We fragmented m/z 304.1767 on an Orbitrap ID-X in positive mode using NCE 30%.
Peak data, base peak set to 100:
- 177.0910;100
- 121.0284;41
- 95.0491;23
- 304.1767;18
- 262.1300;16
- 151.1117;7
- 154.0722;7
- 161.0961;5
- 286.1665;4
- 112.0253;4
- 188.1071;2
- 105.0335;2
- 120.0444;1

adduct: [M+H]+
neutral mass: 303.1695
precursor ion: C15H22N5O2+
fragments: 262.1300 C12H16N5O2+; 177.0910 C11H13O2+; 151.1117 C10H15O+; 121.0284 C7H5O2+; 95.0491 C6H7O+
neutral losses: C3H6 (propene) to 262.1300
formula: C15H21N5O2
rdbe: 8
groups: amide; benzene ring
smiles: CCCCOc1ccc(C(=O)Nc2nnn(CCC)n2)cc1
name: 4-butoxy-N-(2-propyl-2H-tetrazol-5-yl)benzamide
